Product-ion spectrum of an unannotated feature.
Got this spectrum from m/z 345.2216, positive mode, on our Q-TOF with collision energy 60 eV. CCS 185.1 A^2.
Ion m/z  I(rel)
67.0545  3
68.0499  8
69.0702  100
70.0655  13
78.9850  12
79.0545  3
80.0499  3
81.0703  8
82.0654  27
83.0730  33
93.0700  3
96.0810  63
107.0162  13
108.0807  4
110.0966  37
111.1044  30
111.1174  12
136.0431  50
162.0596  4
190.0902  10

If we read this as [M+H]+, the neutral should be 345.2216 - 1.0073 = 344.2143 Da.
Mass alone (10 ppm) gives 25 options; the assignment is C17H32N2O3S, error +2.8 ppm, RDBE 3.
Annotated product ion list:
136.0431 C4H10NO2S+, loss of C13H23NO
110.0966 C7H12N+, loss of C10H21NO3S
96.0810 C6H10N+, loss of C11H23NO3S
83.0730 C5H9N+, loss of C12H24NO3S
69.0702 C5H9+, loss of C12H24N2O3S
Substructure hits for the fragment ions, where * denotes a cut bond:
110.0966 *CCN1CCC(*)CC1
96.0810 *CN1CCC(*)CC1
83.0730 *C1CCN(*)CC1
69.0702 *C1CCCC1
Assigned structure CC(CC1CCCC1)C(=O)NC1CCN(CCS(C)(=O)=O)CC1; molecular formula C17H32N2O3S.
